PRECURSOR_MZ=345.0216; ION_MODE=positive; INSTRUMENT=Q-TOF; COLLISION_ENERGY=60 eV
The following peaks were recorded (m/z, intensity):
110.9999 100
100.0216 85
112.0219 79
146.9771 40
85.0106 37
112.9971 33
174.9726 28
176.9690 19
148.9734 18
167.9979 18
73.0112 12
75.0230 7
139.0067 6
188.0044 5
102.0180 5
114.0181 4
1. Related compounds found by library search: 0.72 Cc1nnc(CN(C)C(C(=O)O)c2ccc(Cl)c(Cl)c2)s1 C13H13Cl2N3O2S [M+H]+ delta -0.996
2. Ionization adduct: [M+H]+
3. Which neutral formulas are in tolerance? C9H4F3N8O2P (-1.1 ppm), C14H14Cl2N2O2S (-2.9 ppm), C14H11Cl2FN2O3 (+3.6 ppm); 141 CHNOPSFCl formulas within 10 ppm
4. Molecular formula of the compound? C14H14Cl2N2O2S
5. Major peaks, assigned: 188.0044 C8H8Cl2N+, 112.0219 C5H6NS+, 110.9999 C6H4Cl+, 100.0216 C4H6NS+, 75.0230 C6H3+
6. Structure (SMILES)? Cc1ncsc1CN(C)C(C(=O)O)c1cccc(Cl)c1Cl
